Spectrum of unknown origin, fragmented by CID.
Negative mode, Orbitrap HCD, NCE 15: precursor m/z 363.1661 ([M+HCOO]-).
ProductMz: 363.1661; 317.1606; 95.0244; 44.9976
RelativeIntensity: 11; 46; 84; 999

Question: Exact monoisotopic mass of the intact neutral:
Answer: 318.1692
Question: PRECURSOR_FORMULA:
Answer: C17H23N4O5-
Question: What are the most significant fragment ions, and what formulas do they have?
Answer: 317.1606 C16H21N4O3-
Question: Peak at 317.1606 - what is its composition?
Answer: C16H21N4O3-
Question: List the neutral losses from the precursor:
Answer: CH2O2 (formic acid from the adduct) to 317.1606
Question: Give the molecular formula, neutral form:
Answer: C16H22N4O3
Question: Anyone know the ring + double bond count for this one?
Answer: 8
Question: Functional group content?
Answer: amide; lactam; pyrimidine
Question: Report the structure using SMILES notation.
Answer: N(C(=O)C1CC(=O)N(C)C1)C1CCC(Oc2ncccn2)CC1
